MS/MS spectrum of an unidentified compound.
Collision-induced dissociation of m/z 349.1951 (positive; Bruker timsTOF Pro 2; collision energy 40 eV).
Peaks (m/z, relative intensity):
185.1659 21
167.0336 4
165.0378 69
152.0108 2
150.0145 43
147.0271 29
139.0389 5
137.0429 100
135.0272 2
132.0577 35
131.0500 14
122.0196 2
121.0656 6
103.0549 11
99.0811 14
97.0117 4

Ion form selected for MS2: [M+H]+. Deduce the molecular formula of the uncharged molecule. C19H28N2O2S. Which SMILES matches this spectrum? Cc1ccc(C2CC2C(=O)N2CCN(CC3CCOCC3)CC2)s1.
